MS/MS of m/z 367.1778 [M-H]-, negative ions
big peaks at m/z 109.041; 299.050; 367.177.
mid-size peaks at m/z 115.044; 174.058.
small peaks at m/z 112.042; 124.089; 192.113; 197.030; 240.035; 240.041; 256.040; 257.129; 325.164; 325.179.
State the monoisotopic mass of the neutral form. 368.1848. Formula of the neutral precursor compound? C20H24N4O3. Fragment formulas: 174.058 C10H8NO2-; 115.044 C8H5N-; 109.041 C5H5N2O-. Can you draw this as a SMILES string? O=C(C)Nc1ccc(CC(=O)N2CCCC(c3noc(C4CC4)n3)C2)cc1. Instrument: Bruker timsTOF Pro 2. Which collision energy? stepped 20/40/60 eV. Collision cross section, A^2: 186.2.
